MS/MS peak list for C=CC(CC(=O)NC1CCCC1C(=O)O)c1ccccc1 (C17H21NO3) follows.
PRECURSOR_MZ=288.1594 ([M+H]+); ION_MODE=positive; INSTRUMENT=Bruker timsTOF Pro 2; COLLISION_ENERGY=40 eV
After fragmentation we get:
67.0549:8[C5H7+] 84.0814:5[C5H10N+] 91.0547:20[C7H7+] 95.0496:77[C6H7O+] 112.0761:99[C6H10NO+] 115.0546:24[C9H7+] 117.0701:100[C9H9+] 131.0859:13[C10H11+]
Collision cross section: 164.2
